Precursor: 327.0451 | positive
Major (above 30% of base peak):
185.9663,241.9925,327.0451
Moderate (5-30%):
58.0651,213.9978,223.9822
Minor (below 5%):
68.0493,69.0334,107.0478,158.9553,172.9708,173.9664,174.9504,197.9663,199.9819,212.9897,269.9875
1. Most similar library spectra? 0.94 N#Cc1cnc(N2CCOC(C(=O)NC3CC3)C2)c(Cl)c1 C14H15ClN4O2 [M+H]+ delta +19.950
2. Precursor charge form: [M+H]+
3. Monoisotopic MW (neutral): 326.0378
4. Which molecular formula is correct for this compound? C12H15BrN4O2
5. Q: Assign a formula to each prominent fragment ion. 241.9925 C8H9BrN3O+; 223.9822 C8H7BrN3+; 213.9978 C7H9BrN3+; 185.9663 C5H5BrN3+; 58.0651 C3H8N+
6. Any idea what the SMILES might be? O=C(NC1CC1)C1CN(c2ncc(Br)cn2)CCO1
7. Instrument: Orbitrap ID-X
8. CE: stepped or merged NCE 20/30/60
